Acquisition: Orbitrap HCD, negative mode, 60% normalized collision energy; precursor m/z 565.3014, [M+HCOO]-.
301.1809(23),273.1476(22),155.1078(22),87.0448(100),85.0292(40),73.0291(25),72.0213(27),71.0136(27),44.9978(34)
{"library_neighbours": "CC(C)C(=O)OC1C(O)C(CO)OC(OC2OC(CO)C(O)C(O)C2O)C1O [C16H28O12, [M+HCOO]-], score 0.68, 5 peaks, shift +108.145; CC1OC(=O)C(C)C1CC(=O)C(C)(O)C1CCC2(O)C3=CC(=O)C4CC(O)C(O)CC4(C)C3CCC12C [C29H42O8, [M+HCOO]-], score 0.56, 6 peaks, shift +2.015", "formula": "C29H44O8", "precursor_ion": "C30H45O10-"}
